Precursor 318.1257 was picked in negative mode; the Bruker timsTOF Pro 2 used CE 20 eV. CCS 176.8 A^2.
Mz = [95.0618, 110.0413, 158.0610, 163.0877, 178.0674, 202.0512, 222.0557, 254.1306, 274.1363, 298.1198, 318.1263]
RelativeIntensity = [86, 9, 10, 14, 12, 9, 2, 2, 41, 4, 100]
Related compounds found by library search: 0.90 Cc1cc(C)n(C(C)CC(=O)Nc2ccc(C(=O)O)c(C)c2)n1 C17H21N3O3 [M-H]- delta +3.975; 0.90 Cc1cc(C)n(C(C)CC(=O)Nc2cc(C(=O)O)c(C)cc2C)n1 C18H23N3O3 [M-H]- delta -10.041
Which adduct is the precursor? [M-H]-
Which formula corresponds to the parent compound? C16H18FN3O3
Translate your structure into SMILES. Cc1cc(C)n(C(C)CC(=O)Nc2cc(C(=O)O)ccc2F)n1
